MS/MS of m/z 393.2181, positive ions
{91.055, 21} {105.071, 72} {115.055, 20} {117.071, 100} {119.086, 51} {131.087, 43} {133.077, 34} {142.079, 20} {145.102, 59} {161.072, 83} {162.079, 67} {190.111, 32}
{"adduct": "[M+H]+", "candidate_formulas": "C24H28N2O3 (+2.1 ppm), C11H31Cl2FN10 (+3.6 ppm), C18H30F2N2O5 (-3.7 ppm), C14H26F6N6 (-3.8 ppm), C22H25FN6 (-4.2 ppm); 62 CHNOPSFCl formulas within 10 ppm", "formula": "C24H28N2O3", "groups": "amide, lactam, benzene ring", "smiles": "CCN1C(=O)CCc2cc(NC(=O)C3(c4ccc(C)cc4)CCOCC3)ccc21", "instrument": "Bruker timsTOF Pro 2", "collision_energy": "60 eV", "ccs": "209.8"}
